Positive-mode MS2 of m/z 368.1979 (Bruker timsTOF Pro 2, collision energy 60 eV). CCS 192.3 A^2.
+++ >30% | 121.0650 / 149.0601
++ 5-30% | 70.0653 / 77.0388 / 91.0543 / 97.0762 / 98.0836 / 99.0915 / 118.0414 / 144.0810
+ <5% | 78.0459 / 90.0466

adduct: [M+H]+
formula: C21H25N3O3
fragments: 149.0601 C9H9O2+; 121.0650 C8H9O+; 99.0915 C5H11N2+; 97.0762 C5H9N2+; 91.0543 C7H7+
groups: ester, amide, methoxy, tertiary amine, benzene ring, piperazine
smiles: COC(=O)c1ccc(CN2CCN(CC(=O)Nc3ccccc3)CC2)cc1
